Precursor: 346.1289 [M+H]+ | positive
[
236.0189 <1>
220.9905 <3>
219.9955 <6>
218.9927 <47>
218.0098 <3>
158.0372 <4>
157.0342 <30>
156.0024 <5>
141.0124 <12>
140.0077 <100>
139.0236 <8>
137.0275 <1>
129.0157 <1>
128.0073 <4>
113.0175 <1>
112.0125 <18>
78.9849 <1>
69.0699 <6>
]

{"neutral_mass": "345.1210", "candidate_formulas": "C16H21F2NO3S (+1.7 ppm), C16H24FNO2S2 (-4.7 ppm), C13H17F2N5O4 (-9.4 ppm); 66 CHNOPSFCl formulas within 10 ppm", "formula": "C16H21F2NO3S", "smiles": "c1cc(S(C)(=O)=O)c(F)c(C(=O)NC2CCCCCCC2)c1F", "instrument": "Bruker timsTOF Pro 2", "collision_energy": "60 eV", "ccs": "182.1"}
